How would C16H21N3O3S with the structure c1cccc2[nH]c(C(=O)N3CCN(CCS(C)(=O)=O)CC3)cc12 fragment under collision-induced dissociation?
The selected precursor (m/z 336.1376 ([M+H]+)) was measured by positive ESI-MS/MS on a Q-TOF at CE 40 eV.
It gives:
strong (>30%): 144.0451 193.1014
medium (5-30%): 99.0922 116.0500 89.0389
weak (<5%): 150.0587 87.0918 195.0978 113.1075
